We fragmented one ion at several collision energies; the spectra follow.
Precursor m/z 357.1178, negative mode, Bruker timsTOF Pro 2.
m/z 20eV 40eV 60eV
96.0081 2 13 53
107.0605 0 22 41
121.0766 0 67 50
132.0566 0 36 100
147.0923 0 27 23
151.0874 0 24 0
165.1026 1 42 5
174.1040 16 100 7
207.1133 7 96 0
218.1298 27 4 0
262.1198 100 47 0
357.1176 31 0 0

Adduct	[M-H]-
Fragments	207.1133 C11H15N2O2-; 174.1040 C10H12N3-; 165.1026 C9H13N2O-; 151.0874 C8H11N2O-; 147.0923 C9H11N2-; 132.0566 C7H6N3-; 121.0766 C7H9N2-; 107.0605 C6H7N2-
Formula	C15H17F3N4O3
Smiles	CC1Cc2c(nn(C)c2C(=O)NCc2cc(C(F)(F)F)no2)C(C)O1
